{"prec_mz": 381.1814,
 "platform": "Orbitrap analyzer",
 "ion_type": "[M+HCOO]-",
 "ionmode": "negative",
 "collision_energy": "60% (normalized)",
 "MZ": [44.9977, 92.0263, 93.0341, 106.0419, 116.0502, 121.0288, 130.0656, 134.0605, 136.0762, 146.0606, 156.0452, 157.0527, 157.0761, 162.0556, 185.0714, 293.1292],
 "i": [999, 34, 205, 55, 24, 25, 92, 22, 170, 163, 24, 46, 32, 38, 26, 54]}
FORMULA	C21H24N2O2
SMILES	CC(C)Oc1cccc(CN(C)C(=O)Cc2c[nH]c3ccccc23)c1
